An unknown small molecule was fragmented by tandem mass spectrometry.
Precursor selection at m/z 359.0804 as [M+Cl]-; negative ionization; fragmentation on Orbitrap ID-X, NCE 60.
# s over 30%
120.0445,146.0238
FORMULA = C18H16N2O4
SMILES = O=C1c2ccccc2C(O)N1CCN1C(=O)c2ccccc2C1O
